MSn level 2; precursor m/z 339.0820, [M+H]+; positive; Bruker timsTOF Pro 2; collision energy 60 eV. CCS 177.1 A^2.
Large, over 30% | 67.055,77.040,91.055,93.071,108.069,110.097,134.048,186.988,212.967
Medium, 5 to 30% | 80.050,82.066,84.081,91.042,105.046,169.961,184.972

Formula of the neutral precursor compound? C14H19BrN4O
Best-matching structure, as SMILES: Cc1ncc(Br)cc1NC(=O)NC1CC2CCC(C1)N2
